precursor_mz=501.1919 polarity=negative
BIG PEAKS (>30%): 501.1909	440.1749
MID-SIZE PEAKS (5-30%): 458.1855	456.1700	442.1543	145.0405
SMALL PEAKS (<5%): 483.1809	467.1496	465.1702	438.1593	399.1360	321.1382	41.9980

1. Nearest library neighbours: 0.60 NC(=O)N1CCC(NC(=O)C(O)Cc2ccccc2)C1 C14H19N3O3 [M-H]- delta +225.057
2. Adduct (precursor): [M-H]-
3. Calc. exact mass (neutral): 502.2005
4. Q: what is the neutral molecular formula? C31H26N4O3
5. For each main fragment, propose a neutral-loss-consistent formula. 458.1855 C30H24N3O2-; 440.1749 C30H22N3O-; 145.0405 C8H5N2O-
6. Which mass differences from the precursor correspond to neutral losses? CHNO (isocyanic acid) to 458.1855
7. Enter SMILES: Cc1c(-c2ccc(C(N)=O)c3[nH]c4cc(C(C)(C)O)ccc4c23)cccc1-n1cnc2ccccc2c1=O
8. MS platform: Orbitrap ID-X, MSn scans merged into one pseudo-MS2
9. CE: stepped or merged NCE 20/40/60
